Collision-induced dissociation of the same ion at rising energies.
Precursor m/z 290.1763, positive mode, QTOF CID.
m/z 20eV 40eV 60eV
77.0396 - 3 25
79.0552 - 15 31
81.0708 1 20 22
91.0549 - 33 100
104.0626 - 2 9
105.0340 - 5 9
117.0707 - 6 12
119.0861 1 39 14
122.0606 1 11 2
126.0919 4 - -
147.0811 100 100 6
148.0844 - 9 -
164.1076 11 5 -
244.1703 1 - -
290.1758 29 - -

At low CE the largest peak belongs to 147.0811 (C10H11O+); by high CE, 91.0549 (C7H7+) is largest.
Question: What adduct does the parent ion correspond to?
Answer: [M+H]+
Question: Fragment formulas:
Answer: 164.1076 C10H14NO+, 147.0811 C10H11O+, 122.0606 C7H8NO+, 119.0861 C9H11+, 117.0707 C9H9+, 91.0549 C7H7+, 81.0708 C6H9+, 79.0552 C6H7+
Question: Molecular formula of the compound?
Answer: C17H23NO3
Question: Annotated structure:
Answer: CC(C)c1cccc(C(=O)NC2CCC(C(=O)O)CC2)c1
